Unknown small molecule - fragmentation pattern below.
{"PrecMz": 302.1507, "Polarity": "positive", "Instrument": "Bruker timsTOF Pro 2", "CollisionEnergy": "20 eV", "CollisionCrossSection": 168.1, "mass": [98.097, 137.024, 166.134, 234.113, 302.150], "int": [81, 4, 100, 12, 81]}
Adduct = [M+H]+
Precursor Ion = C16H20N3O3+
Formula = C16H19N3O3
Groups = amide, phenol, benzene ring, piperidine, imidazole
Smiles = c1cncn1C1CN(C(=O)c2ccc(O)cc2O)CCC1C
